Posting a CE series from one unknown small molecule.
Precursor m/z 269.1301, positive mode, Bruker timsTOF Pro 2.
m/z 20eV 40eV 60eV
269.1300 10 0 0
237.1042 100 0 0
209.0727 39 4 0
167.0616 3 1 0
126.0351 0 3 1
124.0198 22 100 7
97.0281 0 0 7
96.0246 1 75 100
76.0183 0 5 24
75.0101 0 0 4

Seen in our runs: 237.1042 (C12H14FN2O2+) tops the low-energy scan, 96.0246 (C5H3FN+) tops the high-energy scan.
1. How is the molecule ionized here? [M+H]+
2. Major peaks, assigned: 237.1042 C12H14FN2O2+, 209.0727 C10H10FN2O2+, 124.0198 C6H3FNO+, 96.0246 C5H3FN+, 76.0183 C5H2N+
3. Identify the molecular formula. C13H17FN2O3
4. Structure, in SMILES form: COCCC1COCCN1C(=O)c1cncc(F)c1
